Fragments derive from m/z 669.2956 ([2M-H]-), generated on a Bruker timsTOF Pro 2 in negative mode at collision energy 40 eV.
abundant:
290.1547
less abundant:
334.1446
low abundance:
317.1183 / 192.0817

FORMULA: C13H25N3O5S
